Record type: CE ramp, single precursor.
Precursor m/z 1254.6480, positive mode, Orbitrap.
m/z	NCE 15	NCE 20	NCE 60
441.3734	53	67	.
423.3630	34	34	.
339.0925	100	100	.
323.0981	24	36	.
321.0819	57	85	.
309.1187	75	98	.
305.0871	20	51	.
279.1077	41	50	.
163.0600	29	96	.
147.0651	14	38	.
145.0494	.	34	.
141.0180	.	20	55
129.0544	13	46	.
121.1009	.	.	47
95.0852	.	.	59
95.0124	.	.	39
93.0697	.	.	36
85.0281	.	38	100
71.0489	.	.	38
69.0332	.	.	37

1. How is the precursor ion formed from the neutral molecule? [M+NH4]+
2. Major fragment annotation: 441.3734 C30H49O2+, 423.3630 C30H47O+, 323.0981 C12H19O10+, 321.0819 C12H17O10+, 309.1187 C12H21O9+, 305.0871 C12H17O9+, 279.1077 C11H19O8+, 163.0600 C6H11O5+
3. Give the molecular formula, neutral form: C59H96O27
4. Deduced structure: OC1C(OC2C(CO)OC(OC3C(OC4CCC5(C)C(CCC6(C)C5CCC57OCC8(CCC(C)(C)CC85)C(O)CC67C)C4(C)C)OC(C(=O)O)C(O)C3OC3OC(CO)C(O)C(O)C3OC3OC(C)C(O)C(O)C3O)C(O)C2O)OCC(O)C1O
5. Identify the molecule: Primulic acid 2
6. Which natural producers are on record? Primula veris
